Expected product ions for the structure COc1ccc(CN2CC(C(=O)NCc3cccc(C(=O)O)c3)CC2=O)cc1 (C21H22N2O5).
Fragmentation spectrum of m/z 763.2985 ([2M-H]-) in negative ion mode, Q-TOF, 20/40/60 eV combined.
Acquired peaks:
188.071 22 C11H10NO2-
275.104 7 C14H15N2O4-
337.156 5 C20H21N2O3-
381.145 100 C21H21N2O5-
763.299 5
Ion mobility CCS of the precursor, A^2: 261.6
